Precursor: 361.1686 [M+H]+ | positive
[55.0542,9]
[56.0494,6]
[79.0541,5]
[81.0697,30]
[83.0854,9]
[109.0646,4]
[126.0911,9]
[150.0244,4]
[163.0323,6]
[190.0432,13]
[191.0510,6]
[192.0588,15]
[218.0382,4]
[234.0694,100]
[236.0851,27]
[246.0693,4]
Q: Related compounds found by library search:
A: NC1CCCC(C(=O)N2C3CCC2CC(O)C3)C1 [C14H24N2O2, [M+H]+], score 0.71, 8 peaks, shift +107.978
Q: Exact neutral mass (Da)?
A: 360.1620
Q: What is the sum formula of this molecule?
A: C18H24N4O2S
Q: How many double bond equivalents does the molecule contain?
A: 9
Q: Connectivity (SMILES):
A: NC1CCCC(C(=O)Nc2ccc3nc(N4CCOCC4)sc3c2)C1
Q: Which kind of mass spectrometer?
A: Orbitrap ID-X
Q: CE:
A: NCE 60%
